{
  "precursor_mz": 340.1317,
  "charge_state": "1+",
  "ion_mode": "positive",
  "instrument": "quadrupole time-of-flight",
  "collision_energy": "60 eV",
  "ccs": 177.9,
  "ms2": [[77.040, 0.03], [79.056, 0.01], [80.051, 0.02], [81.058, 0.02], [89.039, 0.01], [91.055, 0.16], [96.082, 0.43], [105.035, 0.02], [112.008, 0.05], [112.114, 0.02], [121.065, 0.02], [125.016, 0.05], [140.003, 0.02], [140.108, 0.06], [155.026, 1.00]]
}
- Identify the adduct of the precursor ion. [M+H]+
- Deduce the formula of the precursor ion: C17H23ClNO4+
- Base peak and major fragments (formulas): 155.026 C8H8ClO+; 140.108 C8H14NO+; 112.008 C6H5Cl+; 96.082 C6H10N+; 91.055 C7H7+
- What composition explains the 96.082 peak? C6H10N+
- Any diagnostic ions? 125.016 = chlorobenzyl, 91.055 = benzyl/tropylium, 77.040 = phenyl
- Molecular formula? C17H22ClNO4
- Determine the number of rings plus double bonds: 7
- Which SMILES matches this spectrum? O=C(O)CCC1CCCN(C(=O)Cc2ccc(OC)cc2Cl)C1
